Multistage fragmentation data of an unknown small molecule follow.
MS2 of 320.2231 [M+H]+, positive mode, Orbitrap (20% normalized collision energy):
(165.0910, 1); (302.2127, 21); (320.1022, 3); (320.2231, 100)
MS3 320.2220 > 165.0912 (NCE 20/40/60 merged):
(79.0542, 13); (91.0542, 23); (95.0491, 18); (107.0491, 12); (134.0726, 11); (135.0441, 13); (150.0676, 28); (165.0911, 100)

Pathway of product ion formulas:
C19H30NO3+ -(C9H17NO)-> C10H13O2+
1. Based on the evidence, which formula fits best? C19H29NO3
2. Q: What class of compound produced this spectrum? Tetrahydroisoquinolines
3. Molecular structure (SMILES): COc1cc2c(cc1OC)C1CC(O)C(CC(C)C)CN1CC2
